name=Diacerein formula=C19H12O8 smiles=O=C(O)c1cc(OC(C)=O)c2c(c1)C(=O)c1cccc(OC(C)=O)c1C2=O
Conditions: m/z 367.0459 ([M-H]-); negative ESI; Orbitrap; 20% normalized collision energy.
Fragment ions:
# strong
281.0441 [C16H9O5-]
# medium
323.0547 [C18H11O6-], 239.0340 [C14H7O4-], 299.0548 [C16H11O6-], 263.0338 [C16H7O4-], 305.0442 [C18H9O5-], 257.0445 [C14H9O5-]
# weak
367.0444 [C19H11O8-]
